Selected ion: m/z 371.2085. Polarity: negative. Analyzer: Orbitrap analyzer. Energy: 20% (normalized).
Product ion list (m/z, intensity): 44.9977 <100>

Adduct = [M+HCOO]-
Neutral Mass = 326.2107
Formula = C19H26N4O
Rdbe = 9
Smiles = OC1CC(Cn2ccnc2)CC1NCc1cccc2c1NCCC2
